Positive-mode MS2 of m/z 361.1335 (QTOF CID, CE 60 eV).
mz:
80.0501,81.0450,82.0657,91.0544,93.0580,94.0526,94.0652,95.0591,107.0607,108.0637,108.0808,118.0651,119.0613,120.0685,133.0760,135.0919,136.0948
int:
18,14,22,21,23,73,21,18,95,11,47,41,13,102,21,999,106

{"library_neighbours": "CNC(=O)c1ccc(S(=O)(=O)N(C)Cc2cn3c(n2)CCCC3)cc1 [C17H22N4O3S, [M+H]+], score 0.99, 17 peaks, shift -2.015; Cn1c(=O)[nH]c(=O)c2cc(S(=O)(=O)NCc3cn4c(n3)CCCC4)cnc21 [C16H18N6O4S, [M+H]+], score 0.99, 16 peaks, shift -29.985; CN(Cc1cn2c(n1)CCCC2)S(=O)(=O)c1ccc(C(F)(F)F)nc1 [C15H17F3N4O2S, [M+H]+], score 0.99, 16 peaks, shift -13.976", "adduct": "[M+H]+", "neutral_mass": "360.1256", "formula": "C17H20N4O3S", "precursor_ion": "C17H21N4O3S+", "fragments": "135.0919 C8H11N2+, 120.0685 C7H8N2+, 107.0607 C6H7N2+", "diagnostic_ions": "91.0544 = benzyl/tropylium", "smiles": "C1CCn2cc(CNS(=O)(=O)c3ccc4c(c3)C(=O)NCC4)nc2C1"}
